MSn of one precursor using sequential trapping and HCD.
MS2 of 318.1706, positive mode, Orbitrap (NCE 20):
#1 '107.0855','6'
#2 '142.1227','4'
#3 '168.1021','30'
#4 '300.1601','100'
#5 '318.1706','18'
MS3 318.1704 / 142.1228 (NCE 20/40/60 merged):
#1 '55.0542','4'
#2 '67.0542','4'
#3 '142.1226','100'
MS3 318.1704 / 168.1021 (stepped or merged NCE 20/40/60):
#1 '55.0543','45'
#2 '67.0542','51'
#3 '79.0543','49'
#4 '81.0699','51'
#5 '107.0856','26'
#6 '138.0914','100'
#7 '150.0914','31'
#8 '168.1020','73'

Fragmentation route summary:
C18H24NO4+, minus C10H8O3 gives C8H16NO+
C18H24NO4+, minus C9H10O2 gives C9H14NO2+
1. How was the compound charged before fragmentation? [M+H]+
2. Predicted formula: C18H23NO4
3. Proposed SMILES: O=C(O)C(CC(=O)N1CCC2(CCOCC2)C1)c1ccccc1
